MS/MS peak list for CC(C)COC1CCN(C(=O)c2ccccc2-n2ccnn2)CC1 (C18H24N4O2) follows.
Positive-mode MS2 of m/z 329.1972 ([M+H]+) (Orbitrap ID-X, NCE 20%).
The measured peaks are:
strong (>30%): 301.1916
medium (5-30%): 57.0699 [C4H9+] 84.0808 [C5H10N+] 144.0446 [C9H6NO+] 146.0602 [C9H8NO+] 162.0552 172.0509 [C9H6N3O+] 227.1184
